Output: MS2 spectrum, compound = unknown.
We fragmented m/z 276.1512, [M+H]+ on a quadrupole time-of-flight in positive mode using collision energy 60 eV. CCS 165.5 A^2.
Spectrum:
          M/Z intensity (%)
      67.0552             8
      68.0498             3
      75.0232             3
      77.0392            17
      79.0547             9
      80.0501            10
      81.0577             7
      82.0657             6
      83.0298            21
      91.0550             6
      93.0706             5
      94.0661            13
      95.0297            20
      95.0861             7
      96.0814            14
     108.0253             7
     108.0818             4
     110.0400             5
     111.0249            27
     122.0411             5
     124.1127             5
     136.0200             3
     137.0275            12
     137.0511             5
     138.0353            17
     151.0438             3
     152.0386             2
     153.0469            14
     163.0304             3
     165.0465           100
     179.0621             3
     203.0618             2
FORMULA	C15H18FN3O
SMILES	Fc1ccc2oc(N3CCC4(CCNC4)CC3)nc2c1
